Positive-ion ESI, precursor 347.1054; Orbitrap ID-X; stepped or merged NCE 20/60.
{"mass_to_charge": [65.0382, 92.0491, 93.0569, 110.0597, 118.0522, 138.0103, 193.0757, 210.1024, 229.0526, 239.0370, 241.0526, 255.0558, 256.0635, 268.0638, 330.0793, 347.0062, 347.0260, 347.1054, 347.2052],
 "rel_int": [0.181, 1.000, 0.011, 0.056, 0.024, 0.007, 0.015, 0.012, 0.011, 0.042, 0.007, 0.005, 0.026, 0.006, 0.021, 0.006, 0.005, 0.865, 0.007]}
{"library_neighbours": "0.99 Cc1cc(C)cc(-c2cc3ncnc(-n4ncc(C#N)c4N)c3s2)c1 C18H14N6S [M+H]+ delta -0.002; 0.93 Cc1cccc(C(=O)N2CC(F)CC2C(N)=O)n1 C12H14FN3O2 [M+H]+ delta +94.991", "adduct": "[M+H]+", "candidate_formulas": "C20H15ClN4 (-1.2 ppm), C17H18N2O4S (-1.7 ppm), C16H16FN4O2P (-3.9 ppm), C11H23ClN2O6S (+4.6 ppm); 47 CHNOPSFCl formulas within 5 ppm", "formula": "C20H15ClN4", "precursor_ion": "C20H16ClN4+", "fragments": "239.0370 C14H8ClN2+; 92.0491 C6H6N+", "smiles": "Clc1ccc(-c2nc(NCc3cccnc3)c3ccccc3n2)cc1"}
